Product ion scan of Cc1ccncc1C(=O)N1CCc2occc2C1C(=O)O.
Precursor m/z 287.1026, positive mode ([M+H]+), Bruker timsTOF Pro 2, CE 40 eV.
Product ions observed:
m/z 92.050:296 C6H6N+, 120.045:999 C7H6NO+, 122.061:71 C7H8NO+, 149.072:159 C8H9N2O+
Ion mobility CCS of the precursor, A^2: 166.0
